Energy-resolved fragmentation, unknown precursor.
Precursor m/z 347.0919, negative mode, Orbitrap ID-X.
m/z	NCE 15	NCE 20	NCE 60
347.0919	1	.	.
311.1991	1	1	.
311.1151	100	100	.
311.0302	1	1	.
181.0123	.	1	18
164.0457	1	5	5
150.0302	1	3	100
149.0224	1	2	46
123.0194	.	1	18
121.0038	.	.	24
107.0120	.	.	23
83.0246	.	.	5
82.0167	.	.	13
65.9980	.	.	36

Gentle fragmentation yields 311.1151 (C16H15N4O3-) as the main ion, while stronger fragmentation makes 150.0302 (C6H4N3O2-) the main ion.
ADDUCT	[M+Cl]-
FRAGMENTS	311.1151 C16H15N4O3-; 150.0302 C6H4N3O2-; 121.0038 C5HN2O2-
FORMULA	C16H16N4O3
SMILES	Cc1cccc(C)c1NC(=O)Cn1cnc2onc(C)c2c1=O
NAME	N-(2,6-DIMETHYLPHENYL)-2-{3-METHYL-4-OXO-4H,5H-[1,2]OXAZOLO[5,4-D]PYRIMIDIN-5-YL}ACETAMIDE
